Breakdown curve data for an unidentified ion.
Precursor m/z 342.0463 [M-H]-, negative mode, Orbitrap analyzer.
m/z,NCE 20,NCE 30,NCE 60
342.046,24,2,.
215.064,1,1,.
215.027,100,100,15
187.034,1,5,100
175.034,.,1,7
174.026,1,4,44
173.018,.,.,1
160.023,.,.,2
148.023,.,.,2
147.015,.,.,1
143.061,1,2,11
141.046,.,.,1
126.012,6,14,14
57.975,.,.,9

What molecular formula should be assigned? C17H14ClN3OS. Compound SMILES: c1c(Cl)cccc1NC(=O)CSc1ncc(-c2ccccc2)[nH]1.
